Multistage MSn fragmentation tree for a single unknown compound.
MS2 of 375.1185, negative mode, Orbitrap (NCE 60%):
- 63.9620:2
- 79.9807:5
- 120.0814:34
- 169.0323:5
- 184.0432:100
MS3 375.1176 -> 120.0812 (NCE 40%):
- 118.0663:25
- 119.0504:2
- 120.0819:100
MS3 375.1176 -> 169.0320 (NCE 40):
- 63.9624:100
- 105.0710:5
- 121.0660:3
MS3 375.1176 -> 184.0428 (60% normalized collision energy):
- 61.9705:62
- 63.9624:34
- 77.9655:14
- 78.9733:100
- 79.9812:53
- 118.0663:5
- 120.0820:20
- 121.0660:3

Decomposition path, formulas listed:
C19H20FN2O3S- -(C11H10FNO3S)-> C8H10N-
C19H20FN2O3S- -(C11H11FN2O)-> C8H9O2S-
C19H20FN2O3S- -(C11H10FNO)-> C8H10NO2S-
Which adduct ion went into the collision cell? [M-H]-
From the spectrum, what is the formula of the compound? C19H21FN2O3S
Proposed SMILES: Cc1ccc(S(=O)(=O)NCC2CC(=O)N(c3ccc(F)cc3)C2)cc1C
